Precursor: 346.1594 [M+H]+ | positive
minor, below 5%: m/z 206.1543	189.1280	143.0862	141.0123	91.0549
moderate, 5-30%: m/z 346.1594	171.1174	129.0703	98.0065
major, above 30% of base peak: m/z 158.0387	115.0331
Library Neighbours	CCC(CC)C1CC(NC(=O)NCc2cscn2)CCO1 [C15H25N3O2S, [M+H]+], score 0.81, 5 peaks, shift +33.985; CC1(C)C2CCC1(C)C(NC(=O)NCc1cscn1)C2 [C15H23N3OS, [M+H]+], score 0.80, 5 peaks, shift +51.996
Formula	C18H23N3O2S
Diagnostic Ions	91.0549 = benzyl/tropylium
Rdbe	9
Smiles	O=C(NCc1nccs1)NC(c1ccccc1)C1(CO)CCCC1
Instrument	Bruker timsTOF Pro 2
Collision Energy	20 eV
Ccs	183.7
